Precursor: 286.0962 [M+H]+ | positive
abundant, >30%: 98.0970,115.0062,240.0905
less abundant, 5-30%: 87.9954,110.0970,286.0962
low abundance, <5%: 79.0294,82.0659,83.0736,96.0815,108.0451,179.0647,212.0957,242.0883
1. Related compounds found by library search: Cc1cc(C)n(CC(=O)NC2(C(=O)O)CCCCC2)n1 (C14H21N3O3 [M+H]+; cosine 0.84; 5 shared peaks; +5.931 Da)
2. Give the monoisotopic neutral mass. 285.0880
3. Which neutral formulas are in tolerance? C12H16ClN3O3 (+3.2 ppm), C18H11N3O (-4.5 ppm), C10H13ClFN7 (-5.5 ppm), C7H14ClF2N7O (-9.5 ppm), C13H11N5O3 (+9.6 ppm); 29 CHNOPSFCl formulas within 10 ppm
4. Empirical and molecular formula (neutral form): C12H16ClN3O3
5. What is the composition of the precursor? C12H17ClN3O3+
6. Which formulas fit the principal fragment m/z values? 240.0905 C11H15ClN3O+, 115.0062 C4H4ClN2+, 110.0970 C7H12N+, 98.0970 C6H12N+, 82.0659 C5H8N+, 79.0294 C4H3N2+
7. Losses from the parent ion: CH2O2 (formic acid (or H2O + CO)) to 240.0905
8. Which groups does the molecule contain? carboxylic acid, amide, pyrrolidine, pyrazole, aryl chloride
9. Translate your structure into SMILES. N1(C(=O)Cn2cc(Cl)cn2)CCC(C)(C)C1C(=O)O
10. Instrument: Bruker timsTOF Pro 2
11. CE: stepped 20/40/60 eV
12. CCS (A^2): 165.0
